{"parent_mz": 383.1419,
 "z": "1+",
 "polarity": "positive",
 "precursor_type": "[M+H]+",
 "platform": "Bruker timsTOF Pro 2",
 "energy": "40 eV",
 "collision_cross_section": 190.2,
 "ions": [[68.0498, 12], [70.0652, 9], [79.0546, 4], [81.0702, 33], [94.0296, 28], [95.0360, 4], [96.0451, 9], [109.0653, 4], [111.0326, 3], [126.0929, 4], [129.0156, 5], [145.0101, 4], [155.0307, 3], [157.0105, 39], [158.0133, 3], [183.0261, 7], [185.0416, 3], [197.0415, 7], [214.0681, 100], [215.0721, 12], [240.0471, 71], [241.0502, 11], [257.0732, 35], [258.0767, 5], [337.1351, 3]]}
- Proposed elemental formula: C18H20F2N2O5
- Can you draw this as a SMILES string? O=C(O)C1CCC(NC(=O)N2CC3Oc4c(F)ccc(F)c4OC3C2)CC1
